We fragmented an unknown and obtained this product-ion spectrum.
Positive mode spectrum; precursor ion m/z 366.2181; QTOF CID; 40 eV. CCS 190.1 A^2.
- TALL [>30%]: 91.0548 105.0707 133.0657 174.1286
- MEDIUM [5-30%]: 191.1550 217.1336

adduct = [M+H]+
formula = C22H27N3O2
smiles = O=C(NC1CCN(Cc2ccccc2)CC1)NC1CCOc2ccccc21
name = 3-(1-benzylpiperidin-4-yl)-1-(3,4-dihydro-2H-1-benzopyran-4-yl)urea
